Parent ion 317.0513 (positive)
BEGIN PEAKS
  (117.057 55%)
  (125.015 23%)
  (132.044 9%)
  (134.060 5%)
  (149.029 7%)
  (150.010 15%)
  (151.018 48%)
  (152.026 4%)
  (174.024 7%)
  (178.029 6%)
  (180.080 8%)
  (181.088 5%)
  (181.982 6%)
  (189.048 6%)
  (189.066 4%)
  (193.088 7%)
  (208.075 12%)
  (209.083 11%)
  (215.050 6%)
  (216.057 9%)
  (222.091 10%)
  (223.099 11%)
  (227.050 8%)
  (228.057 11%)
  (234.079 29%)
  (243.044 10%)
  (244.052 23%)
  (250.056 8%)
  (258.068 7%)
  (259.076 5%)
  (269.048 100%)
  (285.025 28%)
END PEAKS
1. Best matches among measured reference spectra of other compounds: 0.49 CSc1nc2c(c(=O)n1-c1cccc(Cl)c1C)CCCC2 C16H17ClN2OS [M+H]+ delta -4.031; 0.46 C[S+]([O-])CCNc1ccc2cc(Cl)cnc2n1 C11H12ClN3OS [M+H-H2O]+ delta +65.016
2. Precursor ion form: [M+H]+
3. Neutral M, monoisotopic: 316.0437
4. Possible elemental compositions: C16H13ClN2OS (+1.0 ppm), C8H11F3N4O4S (-4.1 ppm), C21H10ClF (-4.7 ppm); 40 CHNOPSFCl formulas within 5 ppm
5. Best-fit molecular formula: C16H13ClN2OS
6. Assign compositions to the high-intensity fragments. 285.025 C15H10ClN2S+; 250.056 C15H10N2S+; 125.015 C7H6Cl+
7. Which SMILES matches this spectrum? COc1ccccc1-n1c(-c2ccc(Cl)cc2)c[nH]c1=S
8. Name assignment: 5-(4-chlorophenyl)-1-(2-methoxyphenyl)-1H-imidazole-2-thiol
9. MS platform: Orbitrap ID-X
10. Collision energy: NCE 60%
